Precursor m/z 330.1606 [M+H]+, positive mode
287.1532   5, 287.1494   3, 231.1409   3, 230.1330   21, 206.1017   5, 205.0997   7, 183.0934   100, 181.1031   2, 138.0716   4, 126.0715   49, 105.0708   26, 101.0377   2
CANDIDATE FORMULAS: C8H18F3N9O2 (-0.7 ppm), C18H20FN3O2 (-1.9 ppm), C12H28ClN3O3S (-2.0 ppm), C15H21F2N3O3 (-5.4 ppm), C16H25FNO3P (-6.9 ppm); 40 CHNOPSFCl formulas within 10 ppm
FORMULA: C18H20FN3O2
FRAGMENTS: 183.0934 C9H12FN2O+; 138.0716 C8H9FN+; 126.0715 C7H9FN+
SMILES: Cc1ccc(CNC(=O)NCC(=O)Nc2cc(F)ccc2C)cc1
NAME: N-(5-fluoro-2-methylphenyl)-2-({[(4-methylphenyl)methyl]carbamoyl}amino)acetamide
INSTRUMENT: Bruker timsTOF Pro 2
COLLISION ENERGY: 20 eV
CCS: 249.6
